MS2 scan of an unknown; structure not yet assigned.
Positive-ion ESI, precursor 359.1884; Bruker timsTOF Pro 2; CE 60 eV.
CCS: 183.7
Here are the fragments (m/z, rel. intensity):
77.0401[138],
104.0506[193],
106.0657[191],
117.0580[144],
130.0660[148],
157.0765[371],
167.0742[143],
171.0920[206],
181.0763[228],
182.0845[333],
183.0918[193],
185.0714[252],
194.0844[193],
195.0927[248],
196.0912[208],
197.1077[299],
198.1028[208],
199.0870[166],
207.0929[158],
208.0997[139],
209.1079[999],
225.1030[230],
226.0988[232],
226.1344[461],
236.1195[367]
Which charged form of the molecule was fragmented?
[M+H]+
exact_mass_neutral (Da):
358.1805
MolecularFormula:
C19H23FN4O2
Structural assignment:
CC(C)(F)C(=O)N1CCCC(c2nn(-c3ccccc3)cc2C(N)=O)C1
